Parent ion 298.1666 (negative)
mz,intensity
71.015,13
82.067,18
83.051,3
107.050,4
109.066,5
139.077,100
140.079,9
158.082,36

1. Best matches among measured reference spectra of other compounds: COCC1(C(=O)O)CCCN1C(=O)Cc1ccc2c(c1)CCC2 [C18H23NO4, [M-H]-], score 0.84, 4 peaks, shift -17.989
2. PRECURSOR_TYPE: [M-H]-
3. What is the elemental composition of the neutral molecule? C15H25NO5
4. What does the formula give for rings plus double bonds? 4
5. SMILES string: COCC1(C(=O)O)CCCN1C(=O)CCC1CCOCC1
6. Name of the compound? 2-(methoxymethyl)-1-[3-(oxan-4-yl)propanoyl]pyrrolidine-2-carboxylic acid
7. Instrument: Bruker timsTOF Pro 2
8. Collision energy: 40 eV
9. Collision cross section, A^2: 171.8
